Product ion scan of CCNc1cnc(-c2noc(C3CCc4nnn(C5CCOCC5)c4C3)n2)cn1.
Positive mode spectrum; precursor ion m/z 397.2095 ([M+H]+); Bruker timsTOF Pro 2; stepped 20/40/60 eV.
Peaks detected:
short (up to 5%): 85.065 [C5H9O+] / 178.123 | medium (5 to 30%): 94.066 / 95.061 [C5H7N2+] / 122.072 [C6H8N3+] / 134.072 [C7H8N3+] / 150.067 [C7H8N3O+] / 234.124 / 313.152 [C14H17N8O+] / 325.151 [C15H17N8O+] | tall (over 30%): 164.094 [C7H10N5+] / 397.210 [C19H25N8O2+]
Ion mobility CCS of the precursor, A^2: 200.3
